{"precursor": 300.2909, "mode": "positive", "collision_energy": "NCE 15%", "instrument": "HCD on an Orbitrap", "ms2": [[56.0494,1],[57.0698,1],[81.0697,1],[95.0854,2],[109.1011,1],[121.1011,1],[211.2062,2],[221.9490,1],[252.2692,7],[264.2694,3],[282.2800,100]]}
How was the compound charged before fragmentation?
[M+H]+
Formula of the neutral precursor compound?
C18H37NO2
Any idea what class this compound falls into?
Organic nitrogen compounds > Organonitrogen compounds > Amines
NP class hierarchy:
Fatty acids; Sphingolipids; Sphingoid bases
Output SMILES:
CCCCCCCCCCCCCC=CC(O)C(N)CO
Compound:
sphingosine
Has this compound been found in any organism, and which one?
Homo sapiens
